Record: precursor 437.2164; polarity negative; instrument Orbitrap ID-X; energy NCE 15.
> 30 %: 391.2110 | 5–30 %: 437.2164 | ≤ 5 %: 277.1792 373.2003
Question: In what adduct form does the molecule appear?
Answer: [M+HCOO]-
Question: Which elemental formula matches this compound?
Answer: C22H32O6
Question: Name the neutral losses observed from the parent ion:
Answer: CH2O2 (formic acid from the adduct) to 391.2110
Question: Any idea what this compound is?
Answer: Epoxyphomalin C
Question: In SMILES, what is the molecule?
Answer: C=C1C(O)C(O)C2(CC3C(C)=CCC4C(C)(C(=O)O)CCCC34C)OC2C1O
